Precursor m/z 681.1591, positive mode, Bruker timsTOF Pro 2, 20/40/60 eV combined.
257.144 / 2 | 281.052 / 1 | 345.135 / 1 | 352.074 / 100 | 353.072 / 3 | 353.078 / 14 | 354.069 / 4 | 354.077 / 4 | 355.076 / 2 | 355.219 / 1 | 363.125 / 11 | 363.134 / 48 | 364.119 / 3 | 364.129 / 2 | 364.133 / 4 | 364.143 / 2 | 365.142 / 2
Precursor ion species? [2M+Na]+. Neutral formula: C16H15N3O3S. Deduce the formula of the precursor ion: C32H30N6NaO6S2+.
